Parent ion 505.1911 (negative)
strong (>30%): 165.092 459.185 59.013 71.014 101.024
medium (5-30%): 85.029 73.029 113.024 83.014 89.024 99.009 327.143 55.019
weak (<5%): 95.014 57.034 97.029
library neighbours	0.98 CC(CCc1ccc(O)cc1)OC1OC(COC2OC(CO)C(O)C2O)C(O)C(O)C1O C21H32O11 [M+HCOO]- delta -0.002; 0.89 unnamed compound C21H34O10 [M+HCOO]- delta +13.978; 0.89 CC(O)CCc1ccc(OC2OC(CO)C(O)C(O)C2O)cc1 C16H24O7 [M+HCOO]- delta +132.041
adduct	[M+HCOO]-
formula	C21H32O11
fragments	459.185 C21H31O11-; 165.092 C10H13O2-; 59.013 C2H3O2-
diagnostic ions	113.024 = hexuronic-acid or hexose ring fragment; 59.013 = acetate or sugar cross-ring ion
rdbe	6
class	Fatty acyl glycosides
np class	Shikimates and Phenylpropanoids > Phenylethanoids (C6-C2) > Phenylethanoids
smiles	CC(CCc1ccc(O)cc1)OC1OC(COC2OCC(O)(CO)C2O)C(O)C(O)C1O
reported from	Parthenocissus tricuspidata, Betula pubescens, Betula platyphylla and 3 more
instrument	Orbitrap ID-X
collision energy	merged NCE 15/20/60
